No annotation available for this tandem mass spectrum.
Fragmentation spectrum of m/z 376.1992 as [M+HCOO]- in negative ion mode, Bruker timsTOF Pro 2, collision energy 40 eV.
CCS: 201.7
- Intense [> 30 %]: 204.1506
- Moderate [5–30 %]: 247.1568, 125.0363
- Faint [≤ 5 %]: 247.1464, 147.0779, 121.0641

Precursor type [M+HCOO]-; M(neutral) = 376.1992 - 44.9982 = 331.2010 Da.
Accurate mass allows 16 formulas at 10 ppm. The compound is C17H25N5O2 (+0.5 ppm, 8 rings plus double bonds).
Fragment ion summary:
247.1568 C13H19N4O-, loss of C5H7NO3
204.1506 C12H18N3-, loss of C6H8N2O4
125.0363 C5H5N2O2-, loss of C13H21N3O2
Substructure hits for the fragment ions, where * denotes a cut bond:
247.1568 *NC(=O)Nc1cnc(N2CCCCC2C)c(C)c1
204.1506 *Nc1cnc(N2CCCCC2C)c(C)c1
125.0363 *C(=O)NC1CNC(=O)C1
The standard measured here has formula C17H25N5O2 and structure Cc1cc(NC(=O)NC2CNC(=O)C2)cnc1N1CCCCC1C.
